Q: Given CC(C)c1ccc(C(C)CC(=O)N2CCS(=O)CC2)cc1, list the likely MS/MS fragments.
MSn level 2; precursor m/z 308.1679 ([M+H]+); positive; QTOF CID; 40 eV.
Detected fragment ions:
mz | intensity | assignment
147.1173 | 999 | C11H15+
120.0485 | 436 | C4H10NOS+
105.0706 | 188 | C8H9+
147.0808 | 138 | C10H11O+
119.0857 | 113 | C9H11+
91.0546 | 112 | C7H7+
129.0705 | 51 | C10H9+
102.0383 | 36 | C4H8NS+
132.0933 | 32 | C10H12+
133.1009 | 21 | C10H13+
Ion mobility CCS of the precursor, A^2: 178.4
